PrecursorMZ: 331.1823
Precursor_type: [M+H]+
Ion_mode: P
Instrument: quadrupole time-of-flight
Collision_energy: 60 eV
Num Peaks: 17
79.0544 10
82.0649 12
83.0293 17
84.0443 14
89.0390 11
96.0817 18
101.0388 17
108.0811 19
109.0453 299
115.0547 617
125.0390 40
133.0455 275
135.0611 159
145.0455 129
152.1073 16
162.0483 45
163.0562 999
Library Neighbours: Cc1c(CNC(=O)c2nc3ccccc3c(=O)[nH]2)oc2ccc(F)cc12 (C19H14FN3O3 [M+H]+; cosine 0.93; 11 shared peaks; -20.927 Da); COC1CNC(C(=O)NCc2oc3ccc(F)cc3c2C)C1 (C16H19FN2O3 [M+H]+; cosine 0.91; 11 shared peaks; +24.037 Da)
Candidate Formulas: C21H27ClO (-0.1 ppm), C19H23FN2O2 (+2.0 ppm), C11H27FN4O4S (+4.0 ppm), C13H25F3N2O4 (-4.9 ppm), C14H21F3N6 (-9.0 ppm); 37 CHNOPSFCl formulas within 10 ppm
Formula: C19H23FN2O2
Fragments: 163.0562 C10H8FO+; 135.0611 C9H8F+; 133.0455 C9H6F+; 115.0547 C9H7+; 109.0453 C7H6F+
Groups: amide, secondary amine, benzene ring, piperidine, furan, aryl fluoride
Smiles: Cc1c(CNC(=O)C2CC2C2CCNCC2)oc2ccc(F)cc12
Name: (1R,2S)-N-[(5-fluoro-3-methyl-1-benzofuran-2-yl)methyl]-2-(piperidin-4-yl)cyclopropane-1-carboxamide
